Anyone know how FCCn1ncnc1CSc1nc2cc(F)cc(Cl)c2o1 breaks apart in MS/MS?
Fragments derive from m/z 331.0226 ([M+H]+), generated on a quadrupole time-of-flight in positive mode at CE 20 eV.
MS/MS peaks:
strong (>30%): 160.034 [C5H7FN3S+] 298.043 331.023 [C12H10ClF2N4OS+]
medium (5-30%): 128.062 171.997 297.036
